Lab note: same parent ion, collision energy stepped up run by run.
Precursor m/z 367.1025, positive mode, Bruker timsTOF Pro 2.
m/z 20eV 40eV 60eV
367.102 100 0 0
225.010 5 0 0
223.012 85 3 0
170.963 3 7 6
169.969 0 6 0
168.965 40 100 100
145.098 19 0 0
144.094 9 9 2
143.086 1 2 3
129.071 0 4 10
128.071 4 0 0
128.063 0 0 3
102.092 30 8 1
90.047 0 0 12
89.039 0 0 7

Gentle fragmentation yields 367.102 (C17H24BrN2O2+) as the main ion, while stronger fragmentation makes 168.965 (C7H6Br+) the main ion.
- Fragmented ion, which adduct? [M+H]+
- Which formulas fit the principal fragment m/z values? 223.012 C11H12Br+, 168.965 C7H6Br+, 145.098 C6H13N2O2+, 102.092 C5H12NO+
- What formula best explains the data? C17H23BrN2O2
- Report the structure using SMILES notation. CC1COCCN1C(=O)NC(c1ccc(Br)cc1)C1CCC1
